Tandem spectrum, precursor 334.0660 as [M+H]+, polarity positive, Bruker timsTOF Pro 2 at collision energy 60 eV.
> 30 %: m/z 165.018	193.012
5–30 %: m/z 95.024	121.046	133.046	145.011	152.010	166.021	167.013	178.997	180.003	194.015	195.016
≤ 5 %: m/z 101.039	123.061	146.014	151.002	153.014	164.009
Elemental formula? C15H12FN3O3S
Structural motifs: ester, amide, methoxy, benzene ring, thiophene, imidazole, aryl fluoride
Annotated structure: COC(=O)c1sc2cccc(F)c2c1CNC(=O)c1cnc[nH]1
